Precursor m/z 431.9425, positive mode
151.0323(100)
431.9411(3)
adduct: [M+H]+
formula: C14H11ClIN3OS
fragments: 151.0323 C7H7N2S+
rdbe: 10
smiles: c1(Cl)ccc(I)cc1C(=O)NC(=S)Nc1cc(C)ccn1
name: N-(2-chloro-5-iodobenzoyl)-N'-(4-methyl-2-pyridinyl)thiourea
instrument: Orbitrap ID-X
collision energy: NCE 20
